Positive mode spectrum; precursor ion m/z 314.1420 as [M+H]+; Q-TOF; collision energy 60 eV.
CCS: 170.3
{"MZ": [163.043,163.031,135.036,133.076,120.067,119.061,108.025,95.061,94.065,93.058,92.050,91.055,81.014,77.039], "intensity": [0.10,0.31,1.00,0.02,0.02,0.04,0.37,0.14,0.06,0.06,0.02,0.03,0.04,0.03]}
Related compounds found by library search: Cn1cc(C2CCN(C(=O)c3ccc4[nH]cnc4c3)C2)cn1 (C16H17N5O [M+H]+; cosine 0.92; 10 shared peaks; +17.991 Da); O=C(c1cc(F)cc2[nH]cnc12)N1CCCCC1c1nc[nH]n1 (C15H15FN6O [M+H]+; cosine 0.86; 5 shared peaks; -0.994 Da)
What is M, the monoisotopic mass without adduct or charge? 313.1339
Possible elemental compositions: C8H18ClF2N9 (+1.7 ppm), C14H21FN3O2P (-2.6 ppm), C16H16FN5O (+2.7 ppm), C11H22F2N3O3P (-6.3 ppm), C14H26Cl2FNO (-9.0 ppm); 32 CHNOPSFCl formulas within 10 ppm
Based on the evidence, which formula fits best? C16H16FN5O
Assigned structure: Cn1cc(C2CCCN2C(=O)c2cc(F)cc3[nH]cnc23)cn1
